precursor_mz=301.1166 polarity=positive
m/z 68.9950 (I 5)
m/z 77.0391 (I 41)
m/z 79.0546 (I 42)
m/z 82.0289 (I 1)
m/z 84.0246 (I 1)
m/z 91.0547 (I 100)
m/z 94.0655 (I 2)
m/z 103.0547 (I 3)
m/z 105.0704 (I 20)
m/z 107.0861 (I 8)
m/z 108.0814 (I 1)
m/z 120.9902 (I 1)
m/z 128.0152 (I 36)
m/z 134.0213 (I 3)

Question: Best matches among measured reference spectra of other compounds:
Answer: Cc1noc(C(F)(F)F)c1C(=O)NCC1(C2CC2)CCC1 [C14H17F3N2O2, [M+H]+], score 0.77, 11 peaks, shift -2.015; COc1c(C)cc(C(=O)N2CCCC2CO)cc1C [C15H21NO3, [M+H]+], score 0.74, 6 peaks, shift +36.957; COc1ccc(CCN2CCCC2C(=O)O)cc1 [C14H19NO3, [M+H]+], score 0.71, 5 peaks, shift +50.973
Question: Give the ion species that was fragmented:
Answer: [M+H-H2O]+
Question: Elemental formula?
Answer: C14H17F3N2O3
Question: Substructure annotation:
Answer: amide; alcohol; trifluoromethyl
Question: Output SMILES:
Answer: C1CC1(CNC(=O)c1c(C)noc1C(F)(F)F)C1(O)CCC1
Question: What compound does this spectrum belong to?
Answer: N-{[1-(1-hydroxycyclobutyl)cyclopropyl]methyl}-3-methyl-5-(trifluoromethyl)-1,2-oxazole-4-carboxamide
Question: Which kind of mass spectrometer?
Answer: Bruker timsTOF Pro 2
Question: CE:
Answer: 60 eV
Question: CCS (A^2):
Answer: 159.8
